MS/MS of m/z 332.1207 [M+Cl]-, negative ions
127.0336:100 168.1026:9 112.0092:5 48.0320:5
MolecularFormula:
C14H23N3O2S
Formula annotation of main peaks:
168.1026 C9H14NO2-, 127.0336 C5H7N2S-
Compound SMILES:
Cc1nc(NC(=O)NCC2(CCO)CCCC2)sc1C
Exam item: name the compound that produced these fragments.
3-(4,5-dimethyl-1,3-thiazol-2-yl)-1-{[1-(2-hydroxyethyl)cyclopentyl]methyl}urea
Instrument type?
Bruker timsTOF Pro 2
Which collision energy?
40 eV
Collision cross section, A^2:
185.0
